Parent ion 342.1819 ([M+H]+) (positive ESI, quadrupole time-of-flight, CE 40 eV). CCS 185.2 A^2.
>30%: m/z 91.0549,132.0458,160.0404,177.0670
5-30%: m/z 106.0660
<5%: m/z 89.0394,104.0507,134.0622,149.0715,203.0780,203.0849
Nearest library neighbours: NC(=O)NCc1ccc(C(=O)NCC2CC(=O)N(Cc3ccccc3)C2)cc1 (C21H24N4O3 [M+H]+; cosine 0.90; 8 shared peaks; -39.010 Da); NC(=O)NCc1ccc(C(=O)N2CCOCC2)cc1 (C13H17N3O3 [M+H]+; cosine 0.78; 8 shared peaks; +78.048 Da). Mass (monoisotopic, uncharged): 341.1739. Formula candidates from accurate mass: C19H23N3O3 (+2.0 ppm), C17H28NO4P (-2.8 ppm), C19H23F4N (-6.0 ppm), C19H26ClF2N (+7.2 ppm), C9H27N9OS2 (-9.9 ppm); 42 CHNOPSFCl formulas within 10 ppm. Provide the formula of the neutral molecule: C19H23N3O3. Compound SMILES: COCCN(Cc1ccccc1)C(=O)c1ccc(CNC(N)=O)cc1. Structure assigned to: N-benzyl-4-[(carbamoylamino)methyl]-N-(2-methoxyethyl)benzamide.
